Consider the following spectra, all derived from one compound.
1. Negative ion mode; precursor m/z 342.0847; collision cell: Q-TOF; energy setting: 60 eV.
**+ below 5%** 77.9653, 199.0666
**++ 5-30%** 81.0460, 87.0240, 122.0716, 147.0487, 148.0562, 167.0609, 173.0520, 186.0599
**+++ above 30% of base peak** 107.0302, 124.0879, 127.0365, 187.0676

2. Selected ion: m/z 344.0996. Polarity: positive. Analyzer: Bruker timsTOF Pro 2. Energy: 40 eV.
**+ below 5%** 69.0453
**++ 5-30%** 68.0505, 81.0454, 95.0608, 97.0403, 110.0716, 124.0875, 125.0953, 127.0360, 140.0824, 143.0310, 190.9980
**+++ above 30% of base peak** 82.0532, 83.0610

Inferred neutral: 343.0920 from 342.0847 as [M-H]-, 343.0923 from 344.0996 as [M+H]+
1. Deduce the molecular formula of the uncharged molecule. C13H15F2N5O2S
2. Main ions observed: from the [M+H]+ precursor, 190.9980 C7H5F2O2S+; 127.0360 C7H5F2+; 83.0610 C4H7N2+; 82.0532 C4H6N2+; 68.0505 C4H6N+
3. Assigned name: 2,5-difluoro-4-methyl-N-[(3R,4S)-4-(1H-1,2,3-triazol-1-yl)pyrrolidin-3-yl]benzene-1-sulfonamide
4. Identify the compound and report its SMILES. Cc1cc(F)c(S(=O)(=O)NC2CNCC2n2ccnn2)cc1F
